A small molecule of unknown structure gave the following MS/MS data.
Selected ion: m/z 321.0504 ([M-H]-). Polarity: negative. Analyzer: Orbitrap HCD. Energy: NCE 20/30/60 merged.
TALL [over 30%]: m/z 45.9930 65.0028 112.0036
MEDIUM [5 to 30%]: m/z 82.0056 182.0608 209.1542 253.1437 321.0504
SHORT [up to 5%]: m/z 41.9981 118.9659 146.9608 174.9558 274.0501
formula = C17H10N2O5
smiles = c1(C(=O)Nc2ccc3c(c2)oc2ccccc23)ccc([N+](=O)[O-])o1
